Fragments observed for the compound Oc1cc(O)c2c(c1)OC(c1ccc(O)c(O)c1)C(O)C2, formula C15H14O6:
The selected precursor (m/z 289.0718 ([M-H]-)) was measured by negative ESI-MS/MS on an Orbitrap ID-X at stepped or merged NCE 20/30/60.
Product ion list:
(44.998; 12) (109.029; 17)(C6H5O2-) (111.031; 100) (123.045; 16)(C7H7O2-) (125.024; 12)(C6H5O3-) (151.040; 7)(C8H7O3-) (203.071; 12)(C12H11O3-) (205.050; 8) (245.081; 23)(C14H13O4-) (289.071; 48)(C15H13O6-)
